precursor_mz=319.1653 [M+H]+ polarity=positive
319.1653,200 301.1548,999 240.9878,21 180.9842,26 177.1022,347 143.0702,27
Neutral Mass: 318.1580
Candidate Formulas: C17H22N2O4 (+0.2 ppm), C15H24F2N2OS (+0.9 ppm), C10H22N8O2S (-1.9 ppm); 18 CHNOPSFCl formulas within 5 ppm
Formula: C17H22N2O4
Smiles: CC(=O)N1CCc2cc(NC(=O)CC(C)(C)CC(=O)O)ccc21
Instrument: Orbitrap ID-X
Collision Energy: 15% (normalized)
